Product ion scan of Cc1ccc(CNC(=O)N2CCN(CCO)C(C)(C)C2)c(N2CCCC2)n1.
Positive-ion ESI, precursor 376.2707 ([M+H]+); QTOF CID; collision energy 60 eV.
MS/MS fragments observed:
175.1236 | 999 "C11H15N2+" / 106.0655 | 610 "C7H8N+" / 163.1235 | 265 "C10H15N2+" / 161.1081 | 123 "C10H13N2+" / 173.1079 | 101 "C11H13N2+" / 121.0777 | 94 "C7H9N2+" / 160.0999 | 92 "C10H12N2+" / 79.0547 | 87 "C6H7+" / 77.0388 | 74 "C6H5+" / 145.0767 | 62 "C9H9N2+" / 147.0921 | 49 "C9H11N2+" / 158.0977 | 42 "C11H12N+" / 159.0933 | 34 "C10H11N2+" / 146.0832 | 32 "C9H10N2+" / 146.0969 | 27 "C10H12N+" / 167.1177 | 24 "C9H15N2O+" / 133.0766 | 24 "C8H9N2+"
